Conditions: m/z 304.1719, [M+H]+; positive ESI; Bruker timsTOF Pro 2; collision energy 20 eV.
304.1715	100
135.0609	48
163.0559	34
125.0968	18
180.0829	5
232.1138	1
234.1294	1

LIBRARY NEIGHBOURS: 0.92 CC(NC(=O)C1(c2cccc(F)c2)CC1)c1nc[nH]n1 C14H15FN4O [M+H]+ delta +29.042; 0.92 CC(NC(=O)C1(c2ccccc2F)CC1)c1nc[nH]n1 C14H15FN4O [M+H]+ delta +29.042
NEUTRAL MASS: 303.1635
FORMULA: C18H22FNO2
SMILES: CC1(C)C(NC(=O)C2(c3cccc(F)c3)CC2)C2CCOC21
NAME: N-{7,7-dimethyl-2-oxabicyclo[3.2.0]heptan-6-yl}-1-(3-fluorophenyl)cyclopropane-1-carboxamide
